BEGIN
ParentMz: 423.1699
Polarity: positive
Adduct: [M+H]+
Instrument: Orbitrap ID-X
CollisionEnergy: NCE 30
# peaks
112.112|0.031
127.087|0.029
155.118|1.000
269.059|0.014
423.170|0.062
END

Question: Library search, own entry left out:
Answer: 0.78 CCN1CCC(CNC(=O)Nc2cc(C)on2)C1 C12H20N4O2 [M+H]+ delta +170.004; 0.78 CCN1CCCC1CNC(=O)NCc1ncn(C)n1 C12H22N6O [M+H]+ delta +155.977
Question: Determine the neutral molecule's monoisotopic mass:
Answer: 422.1624
Question: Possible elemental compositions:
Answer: C16H28Cl2F4N4 (-0.2 ppm), C25H24F2N2S (-0.5 ppm), C19H26N4O5S (+0.6 ppm), C23H26F3O2P (+0.9 ppm); 91 CHNOPSFCl formulas within 5 ppm
Question: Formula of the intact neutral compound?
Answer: C19H26N4O5S
Question: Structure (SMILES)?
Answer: CCN1CCCC1CNC(=O)c1nc(CCS(=O)(=O)c2ccc(OC)cc2)no1
Question: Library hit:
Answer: N-[(1-ETHYLPYRROLIDIN-2-YL)METHYL]-3-[2-(4-METHOXYBENZENESULFONYL)ETHYL]-1,2,4-OXADIAZOLE-5-CARBOXAMIDE
